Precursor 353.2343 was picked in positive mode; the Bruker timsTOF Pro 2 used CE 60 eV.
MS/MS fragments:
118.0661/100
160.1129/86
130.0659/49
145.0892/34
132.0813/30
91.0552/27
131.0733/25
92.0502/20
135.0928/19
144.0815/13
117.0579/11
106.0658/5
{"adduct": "[M+H]+", "formula": "C21H28N4O", "rdbe": "10", "smiles": "CC1CCc2ccccc2N1CCC(=O)NCc1cccnc1N(C)C"}
